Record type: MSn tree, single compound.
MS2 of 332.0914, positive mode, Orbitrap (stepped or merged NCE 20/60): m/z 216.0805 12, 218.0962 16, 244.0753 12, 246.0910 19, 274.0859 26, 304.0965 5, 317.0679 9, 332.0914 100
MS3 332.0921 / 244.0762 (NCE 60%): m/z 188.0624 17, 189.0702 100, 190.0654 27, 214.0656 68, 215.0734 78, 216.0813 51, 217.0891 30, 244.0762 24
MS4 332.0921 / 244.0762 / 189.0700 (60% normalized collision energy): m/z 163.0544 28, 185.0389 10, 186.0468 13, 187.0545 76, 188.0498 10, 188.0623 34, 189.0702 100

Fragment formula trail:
C20H14NO4+, minus C3H4O3 gives C17H10NO+, minus C2HNO gives C15H9+
Q: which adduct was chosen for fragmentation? [M]+. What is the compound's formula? C20H14NO4+. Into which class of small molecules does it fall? Alkaloids and derivatives > Benzophenanthridine alkaloids > Quaternary benzophenanthridine alkaloids. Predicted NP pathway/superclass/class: Alkaloids / Tyrosine alkaloids. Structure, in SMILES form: c1cc2c3ccc4c(c3c[n+](C)c2c2cc3c(cc12)OCO3)OCO4. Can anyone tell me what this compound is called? Sanguinarine.
